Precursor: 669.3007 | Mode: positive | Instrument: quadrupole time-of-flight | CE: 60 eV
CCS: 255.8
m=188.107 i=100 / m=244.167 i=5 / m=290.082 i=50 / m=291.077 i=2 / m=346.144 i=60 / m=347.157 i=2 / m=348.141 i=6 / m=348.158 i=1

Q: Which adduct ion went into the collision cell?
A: [2M+Na]+
Q: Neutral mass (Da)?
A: 323.1555
Q: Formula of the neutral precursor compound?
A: C17H25NO3S
Q: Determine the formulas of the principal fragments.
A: 290.082 C13H17NNaO3S+; 188.107 C12H14NO+
Q: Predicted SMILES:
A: CC(C)(C)N(CCS(C)(=O)=O)C(=O)c1ccc2c(c1)CCC2
Q: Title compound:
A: N-tert-butyl-N-(2-methanesulfonylethyl)-2,3-dihydro-1H-indene-5-carboxamide
